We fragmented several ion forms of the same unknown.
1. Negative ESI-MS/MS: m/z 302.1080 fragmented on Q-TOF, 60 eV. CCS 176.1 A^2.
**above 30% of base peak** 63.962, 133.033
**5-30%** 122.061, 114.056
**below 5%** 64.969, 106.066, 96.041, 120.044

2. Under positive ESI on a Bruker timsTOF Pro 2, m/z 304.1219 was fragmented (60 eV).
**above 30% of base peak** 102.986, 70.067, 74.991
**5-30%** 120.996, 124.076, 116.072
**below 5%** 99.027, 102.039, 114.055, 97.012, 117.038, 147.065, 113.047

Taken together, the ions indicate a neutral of 303.1153 from 302.1080 as [M-H]-; 303.1146 from 304.1219 as [M+H]+.
- Molecular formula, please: C13H21NO5S
- Note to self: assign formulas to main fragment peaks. from the [M+H]+ precursor, 124.076 C7H10NO+, 120.996 C3H5O3S+, 102.986 C3H3O2S+, 74.991 C2H3OS+, 70.067 C4H8N+
- What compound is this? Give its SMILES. O=C(O)C1CCCN1C(=O)CCS(=O)(=O)C1CCCC1
- Which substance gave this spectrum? (2R)-1-[3-(cyclopentanesulfonyl)propanoyl]pyrrolidine-2-carboxylic acid
